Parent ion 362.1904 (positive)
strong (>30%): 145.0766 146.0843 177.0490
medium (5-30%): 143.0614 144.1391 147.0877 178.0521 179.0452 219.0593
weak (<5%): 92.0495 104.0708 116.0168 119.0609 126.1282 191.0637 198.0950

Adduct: [M+H]+
Neutral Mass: 361.1824
Formula: C19H27N3O2S
Precursor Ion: C19H28N3O2S+
Fragments: 219.0593 C11H11N2OS+; 177.0490 C9H9N2S+; 146.0843 C9H10N2+; 145.0766 C9H9N2+; 144.1391 C8H18NO+
Groups: amide, alcohol, thioether, benzene ring, imidazole
Smiles: CC(SCC(=O)N(CCO)C1CCCCC1)c1nc2ccccc2[nH]1
Instrument: Bruker timsTOF Pro 2
Collision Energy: 40 eV
Ccs: 190.0
